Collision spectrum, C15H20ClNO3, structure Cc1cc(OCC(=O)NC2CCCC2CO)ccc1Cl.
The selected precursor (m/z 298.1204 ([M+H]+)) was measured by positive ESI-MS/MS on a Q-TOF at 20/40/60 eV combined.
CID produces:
**>30%** 125.016	155.027	200.048	280.110	298.121
**5-30%** 79.055	81.070	89.039	91.055	110.097	127.032	139.100
